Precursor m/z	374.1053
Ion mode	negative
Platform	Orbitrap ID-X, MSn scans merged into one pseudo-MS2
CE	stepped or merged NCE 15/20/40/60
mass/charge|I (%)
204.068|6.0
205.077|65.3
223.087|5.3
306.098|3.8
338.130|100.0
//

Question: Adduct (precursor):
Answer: [M+Cl]-
Question: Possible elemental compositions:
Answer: C12H23FN3O5P (-0.1 ppm), C9H22ClN9OS (+0.7 ppm), C14H27ClNO4P (-2.1 ppm), C22H17N3O (-3.7 ppm); 21 CHNOPSFCl formulas within 5 ppm
Question: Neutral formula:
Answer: C22H17N3O
Question: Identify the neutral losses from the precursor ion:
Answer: ClH (hydrogen chloride) to 338.130
Question: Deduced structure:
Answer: Cc1cccc(NC(=O)c2cc(-c3ccncc3)nc3ccccc23)c1
